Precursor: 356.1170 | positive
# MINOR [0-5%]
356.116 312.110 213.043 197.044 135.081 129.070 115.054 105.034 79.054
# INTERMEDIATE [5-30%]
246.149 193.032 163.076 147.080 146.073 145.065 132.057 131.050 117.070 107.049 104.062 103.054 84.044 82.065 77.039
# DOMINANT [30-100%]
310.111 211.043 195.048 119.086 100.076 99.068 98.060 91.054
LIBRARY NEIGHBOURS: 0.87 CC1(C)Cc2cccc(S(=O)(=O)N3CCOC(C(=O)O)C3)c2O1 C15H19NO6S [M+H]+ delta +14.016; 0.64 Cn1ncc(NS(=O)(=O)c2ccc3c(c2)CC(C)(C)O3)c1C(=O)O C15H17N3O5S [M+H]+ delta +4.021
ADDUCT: [M+H]+
FORMULA: C16H21NO6S
FRAGMENTS: 310.111 C15H20NO4S+, 211.043 C10H11O3S+, 195.048 C10H11O2S+, 119.086 C9H11+, 100.076 C5H10NO+, 99.068 C5H9NO+, 98.060 C5H8NO+, 91.054 C7H7+
NEUTRAL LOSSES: CH2O2 (formic acid (or H2O + CO)) to 310.111
GROUPS: carboxylic acid; sulfonamide; benzene ring; morpholine
SMILES: CC1OCCN(S(=O)(=O)c2cccc3c2OC(C)(C)C3)C1C(=O)O
NAME: (2R,3S)-4-[(2,2-dimethyl-2,3-dihydro-1-benzofuran-7-yl)sulfonyl]-2-methylmorpholine-3-carboxylic acid
INSTRUMENT: Bruker timsTOF Pro 2
COLLISION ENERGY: stepped 20/40/60 eV
CCS: 170.5
